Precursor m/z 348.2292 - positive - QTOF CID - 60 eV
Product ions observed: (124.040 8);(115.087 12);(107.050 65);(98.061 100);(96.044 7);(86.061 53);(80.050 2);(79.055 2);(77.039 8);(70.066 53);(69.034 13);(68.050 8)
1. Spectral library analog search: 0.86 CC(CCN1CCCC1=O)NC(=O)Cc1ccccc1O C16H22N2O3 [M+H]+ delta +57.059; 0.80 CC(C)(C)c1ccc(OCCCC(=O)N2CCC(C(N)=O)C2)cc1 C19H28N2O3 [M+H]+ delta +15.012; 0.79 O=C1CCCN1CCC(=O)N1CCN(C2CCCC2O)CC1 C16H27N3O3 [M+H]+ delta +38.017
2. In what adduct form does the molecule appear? [M+H]+
3. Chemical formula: C19H29N3O3
4. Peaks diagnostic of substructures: 107.050 = hydroxybenzyl, 77.039 = phenyl, 70.066 = pyrrolinium (proline/pyrrolidine immonium)
5. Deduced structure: CC(CCc1ccc(OC(C)C)cc1)NC(=O)N1CCC(C(N)=O)C1
6. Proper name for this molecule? N1-{4-[4-(propan-2-yloxy)phenyl]butan-2-yl}pyrrolidine-1,3-dicarboxamide
